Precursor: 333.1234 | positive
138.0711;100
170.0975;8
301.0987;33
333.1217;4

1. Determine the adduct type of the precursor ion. [M+H]+
2. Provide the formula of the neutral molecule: C17H17FN2O4
3. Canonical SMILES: COC(CNC(=O)Nc1ccc2c(c1)OCO2)c1cccc(F)c1
4. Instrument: Orbitrap ID-X
5. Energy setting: NCE 20%
